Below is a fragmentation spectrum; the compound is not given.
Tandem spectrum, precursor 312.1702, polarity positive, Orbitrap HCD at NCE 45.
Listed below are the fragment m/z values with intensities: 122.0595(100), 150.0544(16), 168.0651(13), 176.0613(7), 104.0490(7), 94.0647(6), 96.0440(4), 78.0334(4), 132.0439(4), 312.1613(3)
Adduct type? [M+H]+. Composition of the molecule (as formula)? C18H21N3O2. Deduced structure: CCOc1cccnc1C(=O)N1CCC(Cc2ccncc2)C1.
